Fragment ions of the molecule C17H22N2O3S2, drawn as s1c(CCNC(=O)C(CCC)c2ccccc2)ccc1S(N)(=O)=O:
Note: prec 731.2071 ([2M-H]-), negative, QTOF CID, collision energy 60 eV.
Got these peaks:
78.9744   3 [HNO2S-]
79.9820   33 [H2NO2S-]
94.9961   10 [C5H3S-]
175.9850   100 [C5H6NO2S2-]
187.9820   5
230.9912   22
284.1124   27 [C17H18NOS-]
